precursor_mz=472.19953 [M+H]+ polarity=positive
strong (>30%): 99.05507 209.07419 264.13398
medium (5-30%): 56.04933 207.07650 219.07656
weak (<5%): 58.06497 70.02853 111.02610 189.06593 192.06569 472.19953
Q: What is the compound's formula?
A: C23H29N5O4S
Q: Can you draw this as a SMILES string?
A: CCN(Cc1nc2cc(OC)c(OC)cc2c(=O)[nH]1)C(=O)NCCN1CCc2sccc2C1
Q: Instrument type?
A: Orbitrap ID-X
Q: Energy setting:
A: stepped or merged NCE 15/20/60
